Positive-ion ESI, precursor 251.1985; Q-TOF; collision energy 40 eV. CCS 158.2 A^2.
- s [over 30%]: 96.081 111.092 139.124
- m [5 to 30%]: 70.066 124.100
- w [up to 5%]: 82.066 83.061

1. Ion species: [M+H]+
2. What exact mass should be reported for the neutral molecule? 250.1906
3. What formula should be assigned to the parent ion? C12H23N6+
4. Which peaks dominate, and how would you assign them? 139.124 C8H15N2+, 124.100 C7H12N2+, 111.092 C6H11N2+, 96.081 C6H10N+, 70.066 C4H8N+
5. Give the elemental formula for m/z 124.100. C7H12N2+
6. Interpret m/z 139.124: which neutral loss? C4H8N4
7. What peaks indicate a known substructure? 70.066 = pyrrolinium (proline/pyrrolidine immonium)
8. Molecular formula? C12H22N6
9. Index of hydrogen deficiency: 5
10. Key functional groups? tertiary amine; piperazine; pyrrolidine
11. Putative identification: 5-({octahydropyrrolo[1,2-a]pyrazin-2-yl}methyl)-1-propyl-1H-1,2,3,4-tetrazole
12. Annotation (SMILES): CCCn1nnnc1CN1CCN2CCCC2C1
